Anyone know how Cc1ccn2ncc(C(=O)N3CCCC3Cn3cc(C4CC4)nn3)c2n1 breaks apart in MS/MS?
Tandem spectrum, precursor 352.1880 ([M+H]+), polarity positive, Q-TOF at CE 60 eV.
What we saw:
mass/charge: 160.051,132.057,105.046,243.125
intensity: 999,120,92,34
label: C8H6N3O+,C7H6N3+,C6H5N2+,C13H15N4O+
Collision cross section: 180.6
